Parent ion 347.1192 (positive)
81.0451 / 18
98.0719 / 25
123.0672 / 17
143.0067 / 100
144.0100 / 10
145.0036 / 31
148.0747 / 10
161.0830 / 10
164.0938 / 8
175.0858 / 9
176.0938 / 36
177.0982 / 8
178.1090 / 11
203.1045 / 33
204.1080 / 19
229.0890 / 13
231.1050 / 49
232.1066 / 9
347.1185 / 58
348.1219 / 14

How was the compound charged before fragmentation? [M+H]+. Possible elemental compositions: C21H15FN2O2 (+0.5 ppm), C16H16ClFN6 (+3.0 ppm), C10H18ClF3N6O2 (-3.6 ppm), C17H11FN8 (+8.2 ppm); 89 CHNOPSFCl formulas within 10 ppm. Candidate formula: C16H16ClFN6. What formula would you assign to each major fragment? 203.1045 C9H11N6+, 176.0938 C8H10N5+, 143.0067 C7H5ClF+, 98.0719 C4H8N3+, 81.0451 C4H5N2+. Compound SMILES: Cc1cc(N)n(-c2cc(N(C)Cc3c(F)cccc3Cl)ncn2)n1. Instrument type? Bruker timsTOF Pro 2. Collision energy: 40 eV. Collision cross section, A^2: 177.7.
